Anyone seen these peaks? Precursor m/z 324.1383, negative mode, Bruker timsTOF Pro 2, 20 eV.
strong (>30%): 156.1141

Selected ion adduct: [M-H]-
What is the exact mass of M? 325.1460
Molecular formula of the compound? C15H23N3O3S
Double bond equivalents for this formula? 6
Give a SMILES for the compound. NC(=O)CN1CCC(NS(=O)(=O)CCc2ccccc2)CC1
Name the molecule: 2-[4-(2-phenylethanesulfonamido)piperidin-1-yl]acetamide
